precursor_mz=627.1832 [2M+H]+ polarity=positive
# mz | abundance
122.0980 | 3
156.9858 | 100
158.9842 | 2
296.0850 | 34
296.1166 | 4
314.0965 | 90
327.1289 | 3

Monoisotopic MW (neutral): 313.0881. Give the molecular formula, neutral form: C15H17ClFNO3. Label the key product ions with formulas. 296.0850 C15H16ClFNO2+. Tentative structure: O=C(O)CCC1CCCCN1C(=O)c1ccc(Cl)cc1F. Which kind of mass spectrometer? Bruker timsTOF Pro 2. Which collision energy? 40 eV. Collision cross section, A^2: 229.4.
